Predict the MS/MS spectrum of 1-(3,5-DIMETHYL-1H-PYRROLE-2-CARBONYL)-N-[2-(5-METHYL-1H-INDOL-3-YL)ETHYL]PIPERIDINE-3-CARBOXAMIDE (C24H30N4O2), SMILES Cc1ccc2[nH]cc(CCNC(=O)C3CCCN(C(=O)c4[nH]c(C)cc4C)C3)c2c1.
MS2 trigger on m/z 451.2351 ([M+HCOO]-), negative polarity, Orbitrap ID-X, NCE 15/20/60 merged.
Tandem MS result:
405.2294 1000 C24H29N4O2-
284.1768 386 C17H22N3O-
137.0715 327 C7H9N2O-
127.0871 259 C6H11N2O-
94.0656 160 C6H8N-
41.9980 138 CNO-
110.0606 87 C6H8NO-
98.0605 53 C5H8NO-
267.1500 49 C17H19N2O-
44.9976 41
